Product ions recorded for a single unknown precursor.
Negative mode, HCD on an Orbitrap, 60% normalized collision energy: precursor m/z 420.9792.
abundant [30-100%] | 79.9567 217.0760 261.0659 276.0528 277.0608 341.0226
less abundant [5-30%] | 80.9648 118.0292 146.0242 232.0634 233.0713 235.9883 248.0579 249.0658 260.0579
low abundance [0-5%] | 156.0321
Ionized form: [M-H]-. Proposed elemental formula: C16H10N2O8S2. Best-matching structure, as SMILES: O=C1C(c2[nH]c3ccc(S(=O)(=O)O)cc3c2O)=Nc2ccc(S(=O)(=O)O)cc21. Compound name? Indigotindisulfonic acid.
